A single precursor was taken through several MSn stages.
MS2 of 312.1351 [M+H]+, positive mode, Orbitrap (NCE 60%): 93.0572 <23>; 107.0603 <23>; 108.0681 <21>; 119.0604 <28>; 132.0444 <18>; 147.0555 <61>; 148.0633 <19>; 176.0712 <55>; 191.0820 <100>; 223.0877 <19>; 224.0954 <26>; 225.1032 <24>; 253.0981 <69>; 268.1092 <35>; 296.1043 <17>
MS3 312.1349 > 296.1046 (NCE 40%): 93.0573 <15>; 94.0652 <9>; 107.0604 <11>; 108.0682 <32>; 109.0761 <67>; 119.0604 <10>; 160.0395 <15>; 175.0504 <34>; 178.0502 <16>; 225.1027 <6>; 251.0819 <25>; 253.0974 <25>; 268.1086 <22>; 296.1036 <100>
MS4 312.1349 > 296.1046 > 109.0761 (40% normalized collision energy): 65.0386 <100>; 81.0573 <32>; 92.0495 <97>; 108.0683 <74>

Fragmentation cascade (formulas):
C17H18N3O3+ -(CH4)-> C16H14N3O3+
Molecular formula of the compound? C17H17N3O3
Predicted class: Organoheterocyclic compounds > Benzodiazepines
Identify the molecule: CFM-2
SMILES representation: COc1cc2c(cc1OC)C(c1ccc(N)cc1)=NNC(=O)C2
